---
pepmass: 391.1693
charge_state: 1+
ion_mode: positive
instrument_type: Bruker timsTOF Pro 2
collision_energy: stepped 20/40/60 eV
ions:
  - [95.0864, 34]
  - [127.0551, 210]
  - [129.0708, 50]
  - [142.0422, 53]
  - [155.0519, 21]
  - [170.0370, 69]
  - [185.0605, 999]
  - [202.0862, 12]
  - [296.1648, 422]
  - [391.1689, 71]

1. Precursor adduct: [M+H]+
2. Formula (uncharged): C20H26N2O4S
3. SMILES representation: COc1cc2ccccc2cc1C(=O)NCC1(NS(C)(=O)=O)CCCCC1
4. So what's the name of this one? N-[(1-methanesulfonamidocyclohexyl)methyl]-3-methoxynaphthalene-2-carboxamide
